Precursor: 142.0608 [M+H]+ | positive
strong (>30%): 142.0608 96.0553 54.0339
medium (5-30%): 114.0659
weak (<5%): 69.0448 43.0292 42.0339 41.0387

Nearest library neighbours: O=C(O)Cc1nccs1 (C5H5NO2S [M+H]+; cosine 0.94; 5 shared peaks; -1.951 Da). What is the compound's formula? C5H7N3O2. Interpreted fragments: 114.0659 C4H8N3O+, 96.0553 C4H6N3+. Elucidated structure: C(C(=O)O)c1ncnn1C. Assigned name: 2-(1-methyl-1H-1,2,4-triazol-5-yl)acetic acid. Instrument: Orbitrap ID-X. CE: merged NCE 20/30/60.
